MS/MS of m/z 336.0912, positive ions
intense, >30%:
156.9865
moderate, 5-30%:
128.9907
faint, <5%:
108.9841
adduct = [M+H]+
formula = C16H15ClFN3O2
smiles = O=C(c1ccc(Cl)c(F)c1)N1CCC(c2nc(C3CC3)no2)C1
name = 5-[1-(4-chloro-3-fluorobenzoyl)pyrrolidin-3-yl]-3-cyclopropyl-1,2,4-oxadiazole
instrument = Bruker timsTOF Pro 2
collision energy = 40 eV
ccs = 175.4
